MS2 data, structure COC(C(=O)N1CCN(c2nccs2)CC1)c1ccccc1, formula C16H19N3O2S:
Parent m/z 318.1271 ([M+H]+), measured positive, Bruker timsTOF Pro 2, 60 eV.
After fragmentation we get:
77.039[0.55] 86.006[0.16] 91.054[1.00] 100.022[0.41] 105.034[0.20] 105.070[0.68] 111.002[0.49] 113.017[0.30] 121.065[0.45] 125.017[0.23] 126.013[0.32] 127.033[0.37] 132.081[0.15] 138.025[0.18] 153.049[0.74] 154.046[0.28]
Ion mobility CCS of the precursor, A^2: 169.6
